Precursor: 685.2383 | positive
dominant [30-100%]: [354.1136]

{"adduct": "[2M+Na]+", "formula": "C18H21NO3S", "fragments": "354.1136 C18H21NNaO3S+", "instrument": "Bruker timsTOF Pro 2", "collision_energy": "20 eV", "ccs": "256.2"}
